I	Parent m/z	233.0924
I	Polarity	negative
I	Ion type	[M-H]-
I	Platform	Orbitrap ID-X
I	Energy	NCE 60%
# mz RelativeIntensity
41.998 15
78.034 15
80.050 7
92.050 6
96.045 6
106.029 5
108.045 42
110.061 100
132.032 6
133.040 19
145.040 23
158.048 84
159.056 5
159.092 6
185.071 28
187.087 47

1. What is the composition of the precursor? C12H13N2O3-
2. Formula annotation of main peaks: 187.087 C11H11N2O-; 185.071 C11H9N2O-; 158.048 C9H6N2O-; 145.040 C8H5N2O-; 133.040 C7H5N2O-; 110.061 C6H8NO-; 108.045 C6H6NO-; 41.998 CNO-
3. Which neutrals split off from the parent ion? CH2O2 (formic acid (or H2O + CO)) to 187.087
4. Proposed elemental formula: C12H14N2O3
5. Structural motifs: carboxylic acid, amide, pyridine, piperidine
6. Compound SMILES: O=C(O)C1CCCCN1C(=O)c1cccnc1
